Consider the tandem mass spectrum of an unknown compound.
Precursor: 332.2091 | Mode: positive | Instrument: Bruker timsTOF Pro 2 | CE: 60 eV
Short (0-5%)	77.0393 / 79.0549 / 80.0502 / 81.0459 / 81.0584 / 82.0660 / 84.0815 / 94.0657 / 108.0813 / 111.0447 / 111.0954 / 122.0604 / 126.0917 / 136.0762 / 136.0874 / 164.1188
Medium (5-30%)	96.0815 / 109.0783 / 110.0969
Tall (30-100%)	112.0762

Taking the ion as [M+H]+, the neutral mass is 332.2091 - 1.0073 = 331.2018 Da.
At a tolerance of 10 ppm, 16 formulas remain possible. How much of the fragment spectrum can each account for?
C14H26FN5O3 -0.4 ppm, 99%
C15H30N3O3P -2.0 ppm, 99%
C17H25N5O2 +3.0 ppm, 99%
C12H26ClN9 +5.6 ppm, 99%
C14H29N5O2S -7.2 ppm, 99%
Fragments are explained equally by C17H25N5O2 and C12H26ClN9; identified formula C17H25N5O2 (+3.0 ppm, RDBE 8).
Annotated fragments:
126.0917 C7H12NO+, loss of C10H14N4O
112.0762 C6H10NO+, loss of C11H16N4O
110.0969 C7H12N+, loss of C10H14N4O2
109.0783 C6H9N2+, loss of C11H17N3O2
108.0813 C7H10N+, loss of C10H16N4O2
96.0815 C6H10N+, loss of C11H16N4O2
82.0660 C5H8N+, loss of C12H18N4O2
The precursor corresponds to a C17H25N5O2 species with structure Cn1nccc1CCN1CCCC(O)(Cc2nc(C3CC3)no2)C1.
